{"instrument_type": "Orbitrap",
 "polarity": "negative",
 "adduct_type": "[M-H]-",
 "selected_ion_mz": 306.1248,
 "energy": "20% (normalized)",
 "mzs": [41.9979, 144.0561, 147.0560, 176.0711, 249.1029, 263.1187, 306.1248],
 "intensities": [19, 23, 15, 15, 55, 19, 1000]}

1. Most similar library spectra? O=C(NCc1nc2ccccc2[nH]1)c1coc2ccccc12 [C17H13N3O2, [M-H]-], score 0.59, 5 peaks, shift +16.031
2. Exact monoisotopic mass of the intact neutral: 307.1321
3. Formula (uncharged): C18H17N3O2
4. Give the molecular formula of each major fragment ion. 249.1029 C16H13N2O-
5. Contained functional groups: lactam; methoxy; aniline nitrogen; benzene ring
6. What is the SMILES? COc1ccc(C2Nc3ccccc3NC3=C2C(=O)NC3)cc1
